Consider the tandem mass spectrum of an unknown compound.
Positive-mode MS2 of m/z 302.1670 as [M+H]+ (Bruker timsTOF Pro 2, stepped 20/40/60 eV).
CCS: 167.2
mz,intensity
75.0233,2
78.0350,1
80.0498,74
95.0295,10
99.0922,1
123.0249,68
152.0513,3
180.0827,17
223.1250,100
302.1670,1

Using [M+H]+, the arithmetic 302.1670 - 1.0073 gives 301.1597 Da for M.
Q: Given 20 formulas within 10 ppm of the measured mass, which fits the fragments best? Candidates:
C14H21F2N3O2 -1.5 ppm, 100%
C17H20FN3O +2.3 ppm, 100%
C15H25FNO2P -3.2 ppm, 99%
C17H23N3S -5.1 ppm, 96%
C14H24FN3OS -8.9 ppm, 100%
The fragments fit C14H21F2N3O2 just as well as C17H20FN3O, but the true formula is C17H20FN3O (+2.3 ppm, RDBE 9).
What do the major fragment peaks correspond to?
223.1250 C12H16FN2O+, loss of C5H5N
180.0827 C10H11FNO+, loss of C7H10N2
123.0249 C7H4FO+, loss of C10H17N3
95.0295 C6H4F+, loss of C11H17N3O
80.0498 C5H6N+, loss of C12H15FN2O
Fragment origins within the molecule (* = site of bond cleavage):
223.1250 *N1CCCN(C(=O)c2ccccc2F)CC1
123.0249 *C(=O)c1ccccc1F
95.0295 *c1ccccc1F
80.0498 *Cc1cc[nH]c1
The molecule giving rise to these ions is c1(CN2CCCN(C(=O)c3ccccc3F)CC2)cc[nH]c1 (C17H20FN3O).
